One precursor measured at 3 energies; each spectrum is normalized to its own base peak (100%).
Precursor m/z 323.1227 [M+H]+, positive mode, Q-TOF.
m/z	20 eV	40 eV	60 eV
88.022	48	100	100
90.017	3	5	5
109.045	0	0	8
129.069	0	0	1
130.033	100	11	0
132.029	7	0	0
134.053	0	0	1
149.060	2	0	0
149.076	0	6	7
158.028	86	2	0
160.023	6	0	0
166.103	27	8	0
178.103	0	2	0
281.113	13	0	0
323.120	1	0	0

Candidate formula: C16H19FN2O2S. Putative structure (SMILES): CC(=O)N1CSCC1C(=O)N1CCc2cc(F)ccc2C1C. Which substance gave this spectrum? 1-[4-(6-fluoro-1-methyl-1,2,3,4-tetrahydroisoquinoline-2-carbonyl)-1,3-thiazolidin-3-yl]ethan-1-one.
